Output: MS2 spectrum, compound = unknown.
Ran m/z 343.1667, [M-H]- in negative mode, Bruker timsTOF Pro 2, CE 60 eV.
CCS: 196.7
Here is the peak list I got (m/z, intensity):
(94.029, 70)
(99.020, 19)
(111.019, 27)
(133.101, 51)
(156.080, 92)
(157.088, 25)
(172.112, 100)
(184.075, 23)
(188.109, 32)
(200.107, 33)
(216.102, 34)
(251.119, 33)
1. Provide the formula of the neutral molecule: C19H24N2O4
2. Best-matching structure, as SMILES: c1(C(=O)NCC(=O)NC(CC#C)C(=O)OC)ccc(C(C)(C)C)cc1
3. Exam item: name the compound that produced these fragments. methyl 2-{2-[(4-tert-butylphenyl)formamido]acetamido}pent-4-ynoate
